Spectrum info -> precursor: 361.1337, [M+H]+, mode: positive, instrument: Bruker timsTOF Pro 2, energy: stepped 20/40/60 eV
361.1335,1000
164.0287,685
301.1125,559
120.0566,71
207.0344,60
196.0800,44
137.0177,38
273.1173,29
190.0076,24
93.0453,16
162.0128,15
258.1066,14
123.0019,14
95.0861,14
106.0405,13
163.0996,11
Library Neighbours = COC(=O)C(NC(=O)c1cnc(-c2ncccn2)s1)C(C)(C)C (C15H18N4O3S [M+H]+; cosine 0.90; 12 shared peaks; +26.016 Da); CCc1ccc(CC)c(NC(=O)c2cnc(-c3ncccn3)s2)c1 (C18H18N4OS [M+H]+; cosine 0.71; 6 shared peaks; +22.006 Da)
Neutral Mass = 360.1256
Candidate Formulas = C18H26Cl2O3 (+1.5 ppm), C17H20N4O3S (+2.3 ppm), C15H25ClF3O2P (+8.7 ppm), C22H20N2OS (-8.9 ppm); 97 CHNOPSFCl formulas within 10 ppm
Formula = C17H20N4O3S
Smiles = COC(=O)C1(NC(=O)c2cnc(-c3ncccn3)s2)CCCCCC1
Name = methyl 1-[2-(pyrimidin-2-yl)-1,3-thiazole-5-amido]cycloheptane-1-carboxylate
